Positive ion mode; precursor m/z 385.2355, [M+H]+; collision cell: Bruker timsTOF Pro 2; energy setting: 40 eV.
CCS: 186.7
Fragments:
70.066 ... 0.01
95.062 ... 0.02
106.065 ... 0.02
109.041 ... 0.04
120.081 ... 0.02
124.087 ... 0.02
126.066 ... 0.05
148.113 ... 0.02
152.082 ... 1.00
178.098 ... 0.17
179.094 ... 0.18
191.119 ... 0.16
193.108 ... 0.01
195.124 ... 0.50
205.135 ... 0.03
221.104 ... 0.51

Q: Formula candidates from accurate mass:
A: C17H37FN2O2S2 (+0.5 ppm), C20H28N6O2 (+2.2 ppm), C16H36N2O6S (-3.1 ppm), C17H32N6O2S (-6.6 ppm), C15H26F2N10 (-7.2 ppm); 51 CHNOPSFCl formulas within 10 ppm
Q: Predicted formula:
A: C20H28N6O2
Q: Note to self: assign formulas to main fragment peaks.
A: 221.104 C10H13N4O2+; 195.124 C9H15N4O+; 179.094 C8H11N4O+; 178.098 C9H12N3O+; 152.082 C7H10N3O+
Q: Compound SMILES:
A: COc1ccnc(N2CCN(C(=O)NCC(c3cccnc3)C(C)C)CC2)n1
Q: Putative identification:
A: 4-(4-methoxypyrimidin-2-yl)-N-[3-methyl-2-(pyridin-3-yl)butyl]piperazine-1-carboxamide
